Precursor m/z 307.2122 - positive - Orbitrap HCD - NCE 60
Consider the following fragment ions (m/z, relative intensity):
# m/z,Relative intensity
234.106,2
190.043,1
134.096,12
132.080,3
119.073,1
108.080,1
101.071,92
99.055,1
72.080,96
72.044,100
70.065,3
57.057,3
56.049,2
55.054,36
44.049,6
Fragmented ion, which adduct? [M+H]+. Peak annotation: 101.071 C4H9N2O+, 72.080 C4H10N+, 72.044 C3H6NO+. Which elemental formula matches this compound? C16H26N4O2. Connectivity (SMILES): N(C)(CCNC(=O)CNC(=O)C(N)C(C)C)c1ccccc1.
